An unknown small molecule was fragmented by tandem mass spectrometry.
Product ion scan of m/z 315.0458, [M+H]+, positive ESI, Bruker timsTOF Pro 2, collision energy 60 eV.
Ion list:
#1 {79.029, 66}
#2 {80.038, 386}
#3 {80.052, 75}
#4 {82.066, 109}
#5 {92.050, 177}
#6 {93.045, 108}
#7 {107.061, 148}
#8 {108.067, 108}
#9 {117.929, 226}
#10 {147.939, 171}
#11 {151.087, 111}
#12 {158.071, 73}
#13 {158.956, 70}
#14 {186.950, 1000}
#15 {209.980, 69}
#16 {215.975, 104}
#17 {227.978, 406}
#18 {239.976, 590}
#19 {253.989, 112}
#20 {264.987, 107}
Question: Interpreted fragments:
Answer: 239.976 C8H7BrN3O+, 227.978 C7H7BrN3O+, 186.950 C5H4BrN2O+, 92.050 C6H6N+, 80.038 C4H4N2+
Question: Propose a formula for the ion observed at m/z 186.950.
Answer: C5H4BrN2O+
Question: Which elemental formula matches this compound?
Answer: C11H15BrN4O2
Question: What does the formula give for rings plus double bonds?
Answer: 6
Question: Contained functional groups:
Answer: amide; methoxy; pyrrolidine; pyrimidine; aryl bromide
Question: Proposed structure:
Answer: COc1nc(N2CC(C)C(C(N)=O)C2)ncc1Br
